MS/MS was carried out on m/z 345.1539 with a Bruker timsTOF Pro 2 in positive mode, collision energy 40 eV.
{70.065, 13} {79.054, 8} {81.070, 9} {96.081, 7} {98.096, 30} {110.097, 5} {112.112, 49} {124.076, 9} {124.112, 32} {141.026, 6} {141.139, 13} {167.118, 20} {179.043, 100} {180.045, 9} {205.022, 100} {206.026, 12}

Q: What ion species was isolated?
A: [M+H]+
Q: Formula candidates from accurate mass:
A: C11H29N4O2PS2 (-1.0 ppm), C15H19F3N4O2 (+1.8 ppm), C14H30Cl2N2OS (+3.0 ppm), C13H27ClFN2O3P (+10.0 ppm); 65 CHNOPSFCl formulas within 10 ppm
Q: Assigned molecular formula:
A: C15H19F3N4O2
Q: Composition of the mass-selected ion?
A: C15H20F3N4O2+
Q: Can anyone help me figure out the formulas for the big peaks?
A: 205.022 C7H4F3N2O2+, 179.043 C6H6F3N2O+, 124.112 C8H14N+, 112.112 C7H14N+, 98.096 C6H12N+
Q: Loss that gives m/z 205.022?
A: C8H16N2
Q: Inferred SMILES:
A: CN1CCC2(CC1)CCN2C(=O)Nc1cc(C(F)(F)F)c[nH]c1=O
Q: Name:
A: 7-methyl-N-[2-oxo-5-(trifluoromethyl)-1,2-dihydropyridin-3-yl]-1,7-diazaspiro[3.5]nonane-1-carboxamide
